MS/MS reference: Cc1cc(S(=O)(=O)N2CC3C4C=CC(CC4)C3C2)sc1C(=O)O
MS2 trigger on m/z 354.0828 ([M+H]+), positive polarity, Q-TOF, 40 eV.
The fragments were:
strong, 30-100%	94.995, 106.065, 141.001, 156.996, 204.963
medium, 5-30%	79.055, 93.070, 113.006, 121.101, 148.112, 149.120
